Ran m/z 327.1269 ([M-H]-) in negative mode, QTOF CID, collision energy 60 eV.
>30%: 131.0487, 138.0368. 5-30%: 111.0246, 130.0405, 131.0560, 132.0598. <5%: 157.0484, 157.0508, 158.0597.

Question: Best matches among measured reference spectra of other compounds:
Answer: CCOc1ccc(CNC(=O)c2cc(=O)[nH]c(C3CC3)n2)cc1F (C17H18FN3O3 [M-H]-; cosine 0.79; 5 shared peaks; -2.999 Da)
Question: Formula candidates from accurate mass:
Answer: C17H17FN4O2 (+1.9 ppm), C11H19F3N4O4 (-5.1 ppm), C10H22F2N6S2 (+8.0 ppm), C12H15F3N8 (-9.1 ppm); 51 CHNOPSFCl formulas within 10 ppm
Question: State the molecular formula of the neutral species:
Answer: C17H17FN4O2
Question: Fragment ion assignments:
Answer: 131.0487 C9H7O-; 130.0405 C7H4N3-; 111.0246 C6H4FO-
Question: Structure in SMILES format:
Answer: COc1ccc(C(C)NC(=O)c2cnc3[nH]c(C)nc3c2)cc1F
